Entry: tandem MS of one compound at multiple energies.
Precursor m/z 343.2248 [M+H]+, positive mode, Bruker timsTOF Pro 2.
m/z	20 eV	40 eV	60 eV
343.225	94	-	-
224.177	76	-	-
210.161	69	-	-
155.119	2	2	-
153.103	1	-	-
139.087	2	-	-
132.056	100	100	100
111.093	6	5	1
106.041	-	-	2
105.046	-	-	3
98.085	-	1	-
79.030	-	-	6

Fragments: 224.177 C12H22N3O+; 210.161 C11H20N3O+; 132.056 C7H6N3+
Formula: C18H26N6O
Smiles: O=C(CN1CCCN(Cc2cnc3cnccn23)CC1)N1CCCC1
